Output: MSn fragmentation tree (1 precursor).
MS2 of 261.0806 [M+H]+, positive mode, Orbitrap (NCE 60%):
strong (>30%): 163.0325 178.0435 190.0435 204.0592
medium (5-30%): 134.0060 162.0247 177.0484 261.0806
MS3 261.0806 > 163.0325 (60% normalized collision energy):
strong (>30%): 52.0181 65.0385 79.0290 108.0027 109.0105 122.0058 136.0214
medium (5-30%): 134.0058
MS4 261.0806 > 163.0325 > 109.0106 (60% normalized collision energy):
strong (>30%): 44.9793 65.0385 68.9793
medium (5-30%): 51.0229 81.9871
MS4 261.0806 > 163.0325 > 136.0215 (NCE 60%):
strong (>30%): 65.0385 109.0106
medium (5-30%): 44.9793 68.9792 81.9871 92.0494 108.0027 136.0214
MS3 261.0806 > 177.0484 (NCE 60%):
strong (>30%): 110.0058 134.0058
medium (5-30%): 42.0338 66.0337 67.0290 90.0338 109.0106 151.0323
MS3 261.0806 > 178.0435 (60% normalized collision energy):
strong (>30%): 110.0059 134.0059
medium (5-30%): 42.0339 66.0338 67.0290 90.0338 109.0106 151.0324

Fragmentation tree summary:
C12H13N4OS+ -(C4H6N2O)-> C8H7N2S+ -(C2H2N2)-> C6H5S+
C12H13N4OS+ -(C4H6N2O)-> C8H7N2S+ -(CHN)-> C7H6NS+
C12H13N4OS+ -(C4H5NO)-> C8H8N3S+
FORMULA: C12H12N4OS
SMILES: O=C1CN(c2cc(-c3cccs3)ncn2)CCN1
